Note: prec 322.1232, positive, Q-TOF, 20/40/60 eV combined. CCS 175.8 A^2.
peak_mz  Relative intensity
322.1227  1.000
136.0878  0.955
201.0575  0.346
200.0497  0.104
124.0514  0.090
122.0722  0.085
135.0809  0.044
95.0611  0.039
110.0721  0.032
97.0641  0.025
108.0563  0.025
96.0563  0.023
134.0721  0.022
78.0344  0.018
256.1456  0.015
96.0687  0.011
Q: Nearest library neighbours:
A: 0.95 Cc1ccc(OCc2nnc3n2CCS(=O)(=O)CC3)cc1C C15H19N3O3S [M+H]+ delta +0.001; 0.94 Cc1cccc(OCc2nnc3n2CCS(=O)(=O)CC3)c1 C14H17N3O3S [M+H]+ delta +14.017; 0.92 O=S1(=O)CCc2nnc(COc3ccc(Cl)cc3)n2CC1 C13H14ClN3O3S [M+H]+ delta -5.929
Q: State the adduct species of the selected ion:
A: [M+H]+
Q: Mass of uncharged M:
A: 321.1147
Q: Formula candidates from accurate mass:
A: C12H17F6NO2 (-1.3 ppm), C15H19N3O3S (+3.8 ppm), C11H23Cl2F2N3O (-8.4 ppm); 53 CHNOPSFCl formulas within 10 ppm
Q: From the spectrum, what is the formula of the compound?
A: C15H19N3O3S
Q: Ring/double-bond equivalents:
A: 8
Q: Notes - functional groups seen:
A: sulfone, benzene ring
Q: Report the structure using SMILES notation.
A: Cc1ccc(C)c(OCc2nnc3n2CCS(=O)(=O)CC3)c1
